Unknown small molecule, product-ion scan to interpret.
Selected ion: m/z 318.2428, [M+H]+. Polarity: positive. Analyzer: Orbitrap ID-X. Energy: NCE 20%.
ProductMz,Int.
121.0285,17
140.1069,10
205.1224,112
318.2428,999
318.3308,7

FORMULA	C20H31NO2
SMILES	CCCCCCOc1ccc(C(=O)N2CC(C)CC(C)C2)cc1
